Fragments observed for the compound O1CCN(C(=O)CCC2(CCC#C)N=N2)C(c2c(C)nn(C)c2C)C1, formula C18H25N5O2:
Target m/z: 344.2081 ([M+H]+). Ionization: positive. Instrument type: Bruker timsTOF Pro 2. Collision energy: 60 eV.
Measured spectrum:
65.0383 5 C5H5+
68.0497 5 C4H6N+
77.0385 100 C6H5+
79.0544 11 C6H7+
80.0493 4 C5H6N+
82.0651 33 C5H8N+
86.0602 68 C4H8NO+
91.0543 54 C7H7+
94.0645 9 C6H8N+
108.0810 4 C7H10N+
109.0763 31 C6H9N2+
110.0837 6 C6H10N2+
111.0918 24 C6H11N2+
123.0919 41 C7H11N2+
124.0758 8 C7H10NO+
135.0921 11 C8H11N2+
136.0885 8 C7H10N3+
137.1076 27 C8H13N2+
153.1028 19 C8H13N2O+
164.1181 5 C9H14N3+
Ion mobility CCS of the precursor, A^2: 174.7
